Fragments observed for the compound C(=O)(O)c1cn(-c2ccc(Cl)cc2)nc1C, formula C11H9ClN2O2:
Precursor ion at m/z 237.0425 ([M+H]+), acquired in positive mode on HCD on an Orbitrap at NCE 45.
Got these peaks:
30-100% at m/z 42.0338, 117.0572, 125.0151, 193.0526, 219.0319.
5-30% at m/z 131.0729, 152.0261, 178.0055.
